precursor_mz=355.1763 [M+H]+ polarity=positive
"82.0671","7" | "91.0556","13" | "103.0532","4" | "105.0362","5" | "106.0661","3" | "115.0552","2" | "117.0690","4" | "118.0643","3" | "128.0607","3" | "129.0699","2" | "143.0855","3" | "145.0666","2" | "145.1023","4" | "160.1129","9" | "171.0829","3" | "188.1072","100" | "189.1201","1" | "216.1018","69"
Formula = C19H22N4O3
Diagnostic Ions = 91.0556 = benzyl/tropylium
Groups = amide; lactam; benzene ring
Smiles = NC(=O)c1cc(NC(=O)C(c2ccccc2)N2CCCCC2=O)cn1C
Instrument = Bruker timsTOF Pro 2
Collision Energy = stepped 20/40/60 eV
Ccs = 266.2
